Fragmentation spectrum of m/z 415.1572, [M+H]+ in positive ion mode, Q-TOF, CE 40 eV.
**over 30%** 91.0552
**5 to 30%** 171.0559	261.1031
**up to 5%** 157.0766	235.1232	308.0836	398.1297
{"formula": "C24H19FN4O2", "name": "1-benzyl-N-(3-carbamoyl-4-fluorophenyl)-3-phenyl-1H-pyrazole-4-carboxamide", "smiles": "NC(=O)c1cc(NC(=O)c2cn(Cc3ccccc3)nc2-c2ccccc2)ccc1F"}
